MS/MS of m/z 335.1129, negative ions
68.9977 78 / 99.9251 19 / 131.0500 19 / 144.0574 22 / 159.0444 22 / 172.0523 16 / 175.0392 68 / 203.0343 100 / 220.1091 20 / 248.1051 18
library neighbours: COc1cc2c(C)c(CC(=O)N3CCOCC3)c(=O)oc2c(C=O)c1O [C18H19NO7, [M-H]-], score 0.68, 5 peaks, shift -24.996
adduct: [M-H]-
candidate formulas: C11H21N4O6P (+0.9 ppm), C17H20O7 (-2.2 ppm), C13H22ClFN4OS (+4.4 ppm); 34 CHNOPSFCl formulas within 5 ppm
formula: C17H20O7
groups: aldehyde; phenol; methoxy; benzene ring
smiles: COCCOCCc1c(C)c2cc(OC)c(O)c(C=O)c2oc1=O
instrument: Orbitrap ID-X
collision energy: NCE 60%
